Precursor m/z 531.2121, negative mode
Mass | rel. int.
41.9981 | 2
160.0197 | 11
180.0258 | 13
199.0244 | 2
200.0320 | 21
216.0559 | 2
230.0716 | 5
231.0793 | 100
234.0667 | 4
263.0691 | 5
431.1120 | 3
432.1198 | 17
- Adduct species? [M-H]-
- How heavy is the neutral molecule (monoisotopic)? 532.2198
- What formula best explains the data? C29H27F3N6O
- What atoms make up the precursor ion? C29H26F3N6O-
- Fragment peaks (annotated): 431.1120 C24H14F3N4O-; 263.0691 C15H10F3O-; 230.0716 C15H8N3-
- What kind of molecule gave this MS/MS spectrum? Benzenoids > Benzene and substituted derivatives > Anilides
- Structure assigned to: Ponatinib
- Deduced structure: Cc1ccc(C(=O)Nc2ccc(CN3CCN(C)CC3)c(C(F)(F)F)c2)cc1C#Cc1cnc2cccnn12
- Instrument: Orbitrap ID-X
- Which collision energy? NCE 60%
